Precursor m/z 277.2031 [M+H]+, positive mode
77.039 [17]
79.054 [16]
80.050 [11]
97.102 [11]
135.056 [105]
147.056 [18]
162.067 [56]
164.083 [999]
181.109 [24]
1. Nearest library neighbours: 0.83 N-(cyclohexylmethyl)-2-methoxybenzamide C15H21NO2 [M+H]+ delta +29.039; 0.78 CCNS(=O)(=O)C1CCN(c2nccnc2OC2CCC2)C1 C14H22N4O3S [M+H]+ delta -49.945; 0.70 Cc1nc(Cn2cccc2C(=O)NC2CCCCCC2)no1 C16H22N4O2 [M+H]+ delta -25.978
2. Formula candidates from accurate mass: C15H24N4O (+2.9 ppm), C14H29ClN2O (-3.7 ppm), C15H32S2 (+4.6 ppm); 8 CHNOPSFCl formulas within 10 ppm
3. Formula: C15H24N4O
4. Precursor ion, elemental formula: C15H25N4O+
5. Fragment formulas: 164.083 C8H10N3O+, 162.067 C8H8N3O+, 135.056 C7H7N2O+
6. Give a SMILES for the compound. C1CNCC1c1cc(C(=O)NC2CCC(C)CC2)[nH]n1
7. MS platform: Bruker timsTOF Pro 2
8. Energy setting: 40 eV
9. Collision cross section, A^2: 182.1
